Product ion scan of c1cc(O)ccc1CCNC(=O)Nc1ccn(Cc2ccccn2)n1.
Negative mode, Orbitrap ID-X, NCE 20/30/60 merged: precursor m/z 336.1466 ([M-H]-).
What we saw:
m/e, RelativeIntensity
41.9981, 40
81.0327, 22
94.0406, 17
106.0419, 15
119.0497, 21
136.0762, 100
173.0827, 22
336.1464, 30
